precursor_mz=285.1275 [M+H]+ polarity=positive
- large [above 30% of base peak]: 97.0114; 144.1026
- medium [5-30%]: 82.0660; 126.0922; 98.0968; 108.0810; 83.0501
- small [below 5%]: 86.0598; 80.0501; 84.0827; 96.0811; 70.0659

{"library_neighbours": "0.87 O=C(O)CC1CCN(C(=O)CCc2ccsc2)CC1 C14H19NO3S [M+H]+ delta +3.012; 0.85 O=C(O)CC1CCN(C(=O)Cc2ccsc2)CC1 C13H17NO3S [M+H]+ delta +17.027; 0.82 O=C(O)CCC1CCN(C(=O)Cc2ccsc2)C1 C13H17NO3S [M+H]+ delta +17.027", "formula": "C13H20N2O3S", "rdbe": "5", "smiles": "CC(C(=O)NCc1cccs1)N1CC(O)CC1CO", "name": "2-[(2S,4S)-4-hydroxy-2-(hydroxymethyl)pyrrolidin-1-yl]-N-[(thiophen-2-yl)methyl]propanamide", "instrument": "Bruker timsTOF Pro 2", "collision_energy": "60 eV", "ccs": "165.1"}
